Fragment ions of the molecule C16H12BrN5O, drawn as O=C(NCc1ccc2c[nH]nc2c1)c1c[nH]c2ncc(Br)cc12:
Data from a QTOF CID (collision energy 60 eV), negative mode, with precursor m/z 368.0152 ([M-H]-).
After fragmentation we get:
78.9195 : 0.96
115.0294 : 0.04
193.9487 : 0.14
194.9568 : 1.00
219.9523 : 0.06
CCS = 182.7
